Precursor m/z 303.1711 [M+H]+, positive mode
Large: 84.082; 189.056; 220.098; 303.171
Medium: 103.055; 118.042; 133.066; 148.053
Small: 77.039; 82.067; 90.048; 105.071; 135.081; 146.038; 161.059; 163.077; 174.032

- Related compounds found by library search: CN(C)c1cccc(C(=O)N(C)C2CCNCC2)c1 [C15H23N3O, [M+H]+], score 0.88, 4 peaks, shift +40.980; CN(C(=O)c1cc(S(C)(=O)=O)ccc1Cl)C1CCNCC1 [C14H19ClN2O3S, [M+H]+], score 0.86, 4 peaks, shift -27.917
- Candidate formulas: C14H23FN2O4 (-1.2 ppm), C17H22N2O3 (+2.6 ppm), C11H24F2N2O5 (-5.0 ppm), C12H23ClN6O (+5.4 ppm), C12H22F4N2O2 (+6.9 ppm); 21 CHNOPSFCl formulas within 10 ppm
- Write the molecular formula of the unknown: C17H22N2O3
- Anything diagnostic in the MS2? 84.082 = tetrahydropyridinium (piperidine type), 77.039 = phenyl
- Resolved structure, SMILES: COc1cccc2c(C)c(C(=O)N(C)C3CCNCC3)oc12
- Instrument: Bruker timsTOF Pro 2
- Collision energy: 20/40/60 eV combined
- CCS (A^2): 178.6
